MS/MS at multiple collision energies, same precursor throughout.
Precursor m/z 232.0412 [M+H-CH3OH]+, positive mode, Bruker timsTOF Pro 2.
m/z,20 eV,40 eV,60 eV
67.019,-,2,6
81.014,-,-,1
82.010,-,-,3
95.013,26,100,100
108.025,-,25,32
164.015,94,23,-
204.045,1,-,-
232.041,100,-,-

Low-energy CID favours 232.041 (C12H7FNO3+), whereas high-energy CID favours 95.013 (C5H3O2+).
Fragments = 164.015 C8H3FNO2+; 108.025 C6H3FN+; 95.013 C5H3O2+
Formula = C13H10FNO4
Smiles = COC(=O)c1ccc(F)cc1NC(=O)c1ccoc1
Name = methyl 4-fluoro-2-(furan-3-amido)benzoate
